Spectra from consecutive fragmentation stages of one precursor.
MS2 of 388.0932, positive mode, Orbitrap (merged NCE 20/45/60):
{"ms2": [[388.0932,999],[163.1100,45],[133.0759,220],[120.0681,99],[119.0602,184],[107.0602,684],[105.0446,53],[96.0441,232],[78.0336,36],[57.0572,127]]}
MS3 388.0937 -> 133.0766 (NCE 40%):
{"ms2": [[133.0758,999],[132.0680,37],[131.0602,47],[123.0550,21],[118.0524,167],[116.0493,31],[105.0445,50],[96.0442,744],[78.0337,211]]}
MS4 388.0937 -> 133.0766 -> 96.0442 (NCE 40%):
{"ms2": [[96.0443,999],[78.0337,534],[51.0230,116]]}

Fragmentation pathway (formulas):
C16H17F3N3O3S+ -(C8H8F3NO3S)-> C8H9N2+
{"adduct": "[M+H]+", "formula": "C16H16F3N3O3S", "smiles": "CN(C1CN(c2ccccn2)C1)S(=O)(=O)c1ccccc1OC(F)(F)F"}
